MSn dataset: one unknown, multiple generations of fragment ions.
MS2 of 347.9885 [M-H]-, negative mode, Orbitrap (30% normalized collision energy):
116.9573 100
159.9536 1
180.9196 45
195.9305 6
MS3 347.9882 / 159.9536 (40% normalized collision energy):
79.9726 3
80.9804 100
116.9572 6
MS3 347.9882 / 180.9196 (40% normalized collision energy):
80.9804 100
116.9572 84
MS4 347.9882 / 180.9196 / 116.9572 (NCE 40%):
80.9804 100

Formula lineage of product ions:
C11H11ClN3O4S2-, minus C7H9ClN2O2 gives C4H2NO2S2-
C11H11ClN3O4S2-, minus C7H9N3O2 gives C4H2ClO2S2-, minus O2S gives C4H2ClS-
Deduce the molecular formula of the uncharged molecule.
C11H12ClN3O4S2
Deduced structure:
Cc1c(C(NS(=O)(=O)c2ccc(Cl)s2)C(=O)O)cnn1C
